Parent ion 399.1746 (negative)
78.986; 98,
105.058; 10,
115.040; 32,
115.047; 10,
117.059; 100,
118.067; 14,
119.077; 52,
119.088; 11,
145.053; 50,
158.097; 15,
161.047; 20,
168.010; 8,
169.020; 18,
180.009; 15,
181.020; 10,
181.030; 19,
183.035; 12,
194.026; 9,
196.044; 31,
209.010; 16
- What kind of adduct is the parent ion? [M-H]-
- Exact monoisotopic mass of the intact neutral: 400.1821
- What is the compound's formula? C22H28N2O3S
- Product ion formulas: 145.053 C9H7NO-; 117.059 C8H7N-; 78.986 CH3O2S-
- Resolved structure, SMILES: Cc1ccc(S(C)(=O)=O)cc1NCC(=O)NC(C)c1ccc2c(c1)CCCC2
- Instrument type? Bruker timsTOF Pro 2
- CE: 60 eV
- CCS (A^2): 209.5
